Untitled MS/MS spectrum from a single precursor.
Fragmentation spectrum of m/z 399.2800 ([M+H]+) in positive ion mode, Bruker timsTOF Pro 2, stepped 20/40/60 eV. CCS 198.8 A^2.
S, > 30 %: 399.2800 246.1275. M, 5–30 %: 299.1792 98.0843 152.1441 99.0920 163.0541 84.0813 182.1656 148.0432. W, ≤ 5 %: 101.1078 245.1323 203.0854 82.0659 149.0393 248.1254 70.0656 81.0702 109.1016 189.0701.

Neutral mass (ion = [M+H]+): 399.2800 - 1.0073 = 398.2727 Da.
Mass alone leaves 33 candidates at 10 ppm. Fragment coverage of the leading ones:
C28H34N2 +1.3 ppm, 90%
C20H35F5N2 +1.7 ppm, 88%
C18H32F2N8 +2.3 ppm, 96%
C20H38N4O2S +3.0 ppm, 96%
C21H39N2O3P +7.3 ppm, 86%
Tie-break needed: C20H38N4O2S = C18H32F2N8 on fragment coverage. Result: C20H38N4O2S (+3.0 ppm, RDBE 4).
Peak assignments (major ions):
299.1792 C15H27N2O2S+, loss of C5H12N2
152.1441 C10H18N+, loss of C10H21N3O2S
99.0920 C5H11N2+, loss of C15H28N2O2S
98.0843 C5H10N2+, loss of C15H29N2O2S
84.0813 C5H10N+, loss of C15H29N3O2S; tetrahydropyridinium (piperidine type)
Here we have 3-{[4-(4-methylpiperazin-1-yl)piperidin-1-yl]sulfonyl}-3-azaspiro[5.5]undecane, C20H38N4O2S, whose SMILES is CN1CCN(C2CCN(S(=O)(=O)N3CCC4(CCCCC4)CC3)CC2)CC1.
